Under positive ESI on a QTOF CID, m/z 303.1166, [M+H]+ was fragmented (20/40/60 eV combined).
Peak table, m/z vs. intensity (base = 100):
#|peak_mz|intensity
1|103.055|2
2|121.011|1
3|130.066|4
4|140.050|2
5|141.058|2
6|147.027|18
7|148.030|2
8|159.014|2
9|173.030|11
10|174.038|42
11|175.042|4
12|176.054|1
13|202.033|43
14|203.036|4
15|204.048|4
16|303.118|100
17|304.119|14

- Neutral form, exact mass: 302.1089
- Which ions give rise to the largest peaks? 204.048 C11H10NOS+, 202.033 C11H8NOS+, 174.038 C10H8NS+, 173.030 C10H7NS+
- Molecular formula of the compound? C16H18N2O2S
- Equivalents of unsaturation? 9
- Please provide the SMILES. Cc1nc(-c2ccsc2)ccc1C(=O)N1CCC(C)(O)C1
